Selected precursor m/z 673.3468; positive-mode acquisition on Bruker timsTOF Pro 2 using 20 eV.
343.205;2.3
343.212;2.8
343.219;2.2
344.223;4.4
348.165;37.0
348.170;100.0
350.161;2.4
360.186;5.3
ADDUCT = [2M+Na]+
FORMULA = C19H23N3O2
